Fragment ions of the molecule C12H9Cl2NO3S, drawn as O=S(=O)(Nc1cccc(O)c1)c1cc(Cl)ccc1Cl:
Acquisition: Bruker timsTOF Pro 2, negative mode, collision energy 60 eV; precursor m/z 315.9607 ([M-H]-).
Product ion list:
215.0150(2)
179.0394(6)
123.9961(4)
108.0457(100) "C6H6NO-"
107.0376(51) "C6H5NO-"
106.0302(3) "C6H4NO-"
94.0299(2)
92.0149(4)
78.0371(2)
78.0347(14) "C5H4N-"
67.0185(7)
66.0349(6)
